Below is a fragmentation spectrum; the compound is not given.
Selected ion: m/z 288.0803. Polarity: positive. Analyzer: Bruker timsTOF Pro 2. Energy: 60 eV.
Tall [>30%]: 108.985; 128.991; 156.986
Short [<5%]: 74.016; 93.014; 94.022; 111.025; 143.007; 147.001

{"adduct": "[M+H]+", "formula": "C13H15ClFNO3", "groups": "amide, alcohol, methoxy, benzene ring, pyrrolidine, aryl fluoride, aryl chloride", "smiles": "C1(OC)CC(CO)N(C(=O)c2cc(Cl)ccc2F)C1"}
